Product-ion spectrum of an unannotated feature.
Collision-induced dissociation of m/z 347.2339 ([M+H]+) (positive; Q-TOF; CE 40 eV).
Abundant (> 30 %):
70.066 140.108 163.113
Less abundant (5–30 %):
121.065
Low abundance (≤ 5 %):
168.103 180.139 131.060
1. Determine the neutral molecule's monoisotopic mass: 346.2256
2. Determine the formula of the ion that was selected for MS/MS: C20H31N2O3+
3. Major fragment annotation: 168.103 C9H14NO2+; 163.113 C11H15O+; 140.108 C8H14NO+; 121.065 C8H9O+; 70.066 C4H8N+
4. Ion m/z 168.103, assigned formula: C9H14NO2+
5. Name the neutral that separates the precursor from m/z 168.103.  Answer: C11H17NO
6. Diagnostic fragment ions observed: 70.066 = pyrrolinium (proline/pyrrolidine immonium)
7. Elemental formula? C20H30N2O3
8. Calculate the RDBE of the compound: 7
9. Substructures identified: amide; methoxy; benzene ring; pyrrolidine
10. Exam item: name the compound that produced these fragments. 1-butanoyl-N-[2-(4-methoxyphenyl)-2-methylpropyl]pyrrolidine-2-carboxamide
11. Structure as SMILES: CCCC(=O)N1CCCC1C(=O)NCC(C)(C)c1ccc(OC)cc1
